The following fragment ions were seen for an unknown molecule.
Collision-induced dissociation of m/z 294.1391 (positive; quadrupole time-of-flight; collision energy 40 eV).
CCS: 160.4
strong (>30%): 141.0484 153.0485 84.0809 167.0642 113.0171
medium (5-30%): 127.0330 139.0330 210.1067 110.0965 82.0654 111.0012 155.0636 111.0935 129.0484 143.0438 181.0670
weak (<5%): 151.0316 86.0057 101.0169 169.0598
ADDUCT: [M+H]+
FORMULA: C13H19N5OS
RDBE: 7
SMILES: Cc1nc(C(C)N2CCCN(c3nccs3)CC2)no1
NAME: 1-[1-(5-methyl-1,2,4-oxadiazol-3-yl)ethyl]-4-(1,3-thiazol-2-yl)-1,4-diazepane
